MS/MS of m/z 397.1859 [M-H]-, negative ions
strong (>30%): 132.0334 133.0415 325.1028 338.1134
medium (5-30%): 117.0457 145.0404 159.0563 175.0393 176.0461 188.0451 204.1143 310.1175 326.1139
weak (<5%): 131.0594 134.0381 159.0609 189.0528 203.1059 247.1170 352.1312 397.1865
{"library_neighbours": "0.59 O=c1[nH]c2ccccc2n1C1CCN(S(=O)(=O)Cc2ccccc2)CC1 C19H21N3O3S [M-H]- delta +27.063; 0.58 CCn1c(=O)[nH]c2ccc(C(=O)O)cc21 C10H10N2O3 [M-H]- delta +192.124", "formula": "C19H25F3N4O2", "fragments": "338.1134 C16H15F3N3O2-, 326.1139 C15H15F3N3O2-, 204.1143 C11H14N3O-, 132.0334 C7H4N2O-, 117.0457 C7H5N2-", "smiles": "CN(C)CCn1c(=O)[nH]c2ccc(C(=O)NC3CCC(C(F)(F)F)CC3)cc21", "instrument": "Bruker timsTOF Pro 2", "collision_energy": "60 eV", "ccs": "202.9"}
